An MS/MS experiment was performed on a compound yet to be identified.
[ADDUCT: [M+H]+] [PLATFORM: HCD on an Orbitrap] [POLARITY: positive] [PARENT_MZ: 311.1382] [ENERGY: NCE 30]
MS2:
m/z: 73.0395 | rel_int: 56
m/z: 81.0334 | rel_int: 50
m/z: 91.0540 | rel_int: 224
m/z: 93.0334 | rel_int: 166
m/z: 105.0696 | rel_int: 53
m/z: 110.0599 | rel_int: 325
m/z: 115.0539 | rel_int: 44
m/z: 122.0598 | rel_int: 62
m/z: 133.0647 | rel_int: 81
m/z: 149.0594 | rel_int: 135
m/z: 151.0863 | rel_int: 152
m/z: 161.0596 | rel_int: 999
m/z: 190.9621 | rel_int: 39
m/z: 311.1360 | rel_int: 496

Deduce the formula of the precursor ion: C18H19N2O3+. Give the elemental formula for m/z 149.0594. C9H9O2+. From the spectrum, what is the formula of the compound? C18H18N2O3. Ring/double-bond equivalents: 11. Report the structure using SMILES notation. O=C(NCc1ccccc1)NCC(c1ccco1)c1ccco1. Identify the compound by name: 1-benzyl-3-[2,2-bis(furan-2-yl)ethyl]urea.
